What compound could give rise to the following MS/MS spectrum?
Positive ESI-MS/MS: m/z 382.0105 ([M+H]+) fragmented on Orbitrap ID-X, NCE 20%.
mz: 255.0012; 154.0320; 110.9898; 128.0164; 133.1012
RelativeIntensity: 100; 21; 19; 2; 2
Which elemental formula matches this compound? C16H16BrNO3S. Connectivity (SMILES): CC(NC(=O)c1cccs1)c1cc2c(cc1Br)OCCCO2.
